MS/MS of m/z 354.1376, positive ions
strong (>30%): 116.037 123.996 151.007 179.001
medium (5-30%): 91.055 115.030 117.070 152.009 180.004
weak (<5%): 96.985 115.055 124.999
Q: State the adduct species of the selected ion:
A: [M+H]+
Q: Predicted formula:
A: C20H20ClN3O
Q: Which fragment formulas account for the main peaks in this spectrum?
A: 179.001 C8H4ClN2O+, 151.007 C7H4ClN2+, 116.037 C7H4N2+
Q: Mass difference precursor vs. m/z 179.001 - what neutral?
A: C12H17N
Q: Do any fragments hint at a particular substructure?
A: 91.055 = benzyl/tropylium
Q: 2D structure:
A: O=C(c1cc2cc(Cl)ccn2n1)N1CCCCC1Cc1ccccc1
Q: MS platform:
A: Bruker timsTOF Pro 2
Q: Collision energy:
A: 60 eV
Q: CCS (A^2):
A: 180.3
